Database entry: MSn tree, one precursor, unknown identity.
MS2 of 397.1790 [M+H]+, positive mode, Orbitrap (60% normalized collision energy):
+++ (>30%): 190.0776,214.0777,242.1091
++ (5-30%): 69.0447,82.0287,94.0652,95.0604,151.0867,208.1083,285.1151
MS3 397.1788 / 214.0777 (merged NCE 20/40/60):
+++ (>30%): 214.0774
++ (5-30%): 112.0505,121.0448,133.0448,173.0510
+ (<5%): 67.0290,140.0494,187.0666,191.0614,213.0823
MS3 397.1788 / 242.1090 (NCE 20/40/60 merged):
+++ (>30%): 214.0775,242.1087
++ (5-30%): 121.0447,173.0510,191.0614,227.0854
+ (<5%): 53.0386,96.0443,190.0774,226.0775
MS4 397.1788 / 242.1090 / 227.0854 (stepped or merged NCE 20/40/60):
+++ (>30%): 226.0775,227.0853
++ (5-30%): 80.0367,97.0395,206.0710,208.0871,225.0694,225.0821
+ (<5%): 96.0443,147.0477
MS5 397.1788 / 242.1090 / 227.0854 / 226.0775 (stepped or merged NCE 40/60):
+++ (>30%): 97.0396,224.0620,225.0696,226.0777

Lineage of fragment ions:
C20H22FN6O2+, minus C8H13N3O2 gives C12H9FN3+
C20H22FN6O2+, minus C6H9N3O2 gives C14H13FN3+, minus CH3 gives C13H10FN3+, minus H gives C13H9FN3+
Question: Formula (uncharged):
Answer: C20H21FN6O2
Question: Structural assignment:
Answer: Cn1c(N2CCC(Nc3nccc(-c4ccccc4F)n3)C2)cc(=O)n(C)c1=O
